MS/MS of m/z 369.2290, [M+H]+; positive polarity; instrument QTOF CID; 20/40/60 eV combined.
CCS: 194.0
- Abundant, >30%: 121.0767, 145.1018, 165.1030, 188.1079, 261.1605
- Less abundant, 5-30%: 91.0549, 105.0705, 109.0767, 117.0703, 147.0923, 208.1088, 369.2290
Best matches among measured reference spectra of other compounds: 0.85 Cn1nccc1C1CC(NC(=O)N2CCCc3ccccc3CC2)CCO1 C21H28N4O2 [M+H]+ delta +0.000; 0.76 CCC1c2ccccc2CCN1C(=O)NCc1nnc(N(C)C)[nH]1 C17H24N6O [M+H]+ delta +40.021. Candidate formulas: C21H28N4O2 (+1.4 ppm), C11H29FN10OS (-3.6 ppm), C16H29ClN8 (+3.7 ppm), C20H32O6 (+5.0 ppm), C26H28N2 (-9.6 ppm); 41 CHNOPSFCl formulas within 10 ppm. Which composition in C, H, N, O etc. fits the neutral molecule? C21H28N4O2. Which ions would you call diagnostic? 91.0549 = benzyl/tropylium. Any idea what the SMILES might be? CCC1Cc2ccccc2CN1C(=O)NC1CCOC(c2ccnn2C)C1.
